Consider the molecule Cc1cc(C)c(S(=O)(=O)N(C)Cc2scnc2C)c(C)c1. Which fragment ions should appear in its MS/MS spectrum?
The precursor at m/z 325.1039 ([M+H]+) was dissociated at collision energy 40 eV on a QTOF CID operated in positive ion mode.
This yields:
{"mz_array": [113.030, 127.033, 141.049, 119.086, 112.022, 100.022, 99.014], "intensity_array": [100, 13, 13, 12, 6, 6, 2], "ion": ["C5H7NS+", "C5H7N2S+", "C6H9N2S+", "C9H11+", "C5H6NS+", "C4H6NS+", "C4H5NS+"]}
CCS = 174.7
